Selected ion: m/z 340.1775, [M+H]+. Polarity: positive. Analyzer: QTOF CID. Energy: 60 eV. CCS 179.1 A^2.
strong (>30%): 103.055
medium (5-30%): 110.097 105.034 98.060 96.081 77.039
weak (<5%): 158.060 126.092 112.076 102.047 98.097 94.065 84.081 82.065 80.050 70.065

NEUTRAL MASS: 339.1695
PRECURSOR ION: C18H22N5O2+
FRAGMENTS: 112.076 C6H10NO+, 110.097 C7H12N+, 98.060 C5H8NO+, 96.081 C6H10N+, 77.039 C6H5+
DIAGNOSTIC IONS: 84.081 = tetrahydropyridinium (piperidine type), 77.039 = phenyl
FORMULA: C18H21N5O2
RDBE: 11
GROUPS: alcohol, tertiary amine, benzene ring, piperidine
SMILES: OC1(Cn2ccnn2)CCCN(Cc2ncc(-c3ccccc3)o2)C1
NAME: 1-[(5-phenyl-1,3-oxazol-2-yl)methyl]-3-[(1H-1,2,3-triazol-1-yl)methyl]piperidin-3-ol
